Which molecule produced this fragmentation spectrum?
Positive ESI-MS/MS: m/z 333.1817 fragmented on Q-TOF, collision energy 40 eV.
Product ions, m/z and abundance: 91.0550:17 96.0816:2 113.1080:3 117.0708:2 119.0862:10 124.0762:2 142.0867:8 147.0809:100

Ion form [M+H]+; neutral M computed as 333.1817 - 1.0073 = 332.1744.
Accurate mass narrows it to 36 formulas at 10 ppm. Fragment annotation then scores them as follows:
C11H24N8O2S +0.4 ppm, 100%
C18H24N2O4 +2.5 ppm, 100%
C16H21FN6O -5.0 ppm, 100%
C12H25N6O3P +5.6 ppm, 100%
Rather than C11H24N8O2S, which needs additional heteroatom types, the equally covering C18H24N2O4 is selected (+2.5 ppm, RDBE 8).
Fragment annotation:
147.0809 C10H11O+, loss of C8H14N2O3
142.0867 C7H12NO2+, loss of C11H13NO2
119.0862 C9H11+, loss of C9H14N2O4
91.0550 C7H7+, loss of C11H18N2O4; benzyl/tropylium
Assign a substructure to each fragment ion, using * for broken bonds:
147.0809 *C(=O)c1ccc(CCC)cc1
119.0862 *c1ccc(CCC)cc1
91.0550 *Cc1ccc(*)cc1
Solution: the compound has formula C18H24N2O4 and SMILES CCCc1ccc(C(=O)NC2CCCCN(CC(=O)O)C2=O)cc1.
